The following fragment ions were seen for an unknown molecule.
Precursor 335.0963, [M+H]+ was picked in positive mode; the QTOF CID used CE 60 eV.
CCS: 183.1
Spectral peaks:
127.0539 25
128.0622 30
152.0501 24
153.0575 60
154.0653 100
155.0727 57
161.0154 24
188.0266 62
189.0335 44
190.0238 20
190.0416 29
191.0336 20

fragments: 190.0416 C11H9ClN+; 188.0266 C11H7ClN+; 154.0653 C11H8N+
formula: C17H16ClFN2O2
rdbe: 10
groups: amide, alcohol, benzene ring, pyridine, pyrrolidine, aryl chloride
smiles: O=C(c1cncc(-c2ccc(Cl)cc2)c1)N1CC(F)CC1CO
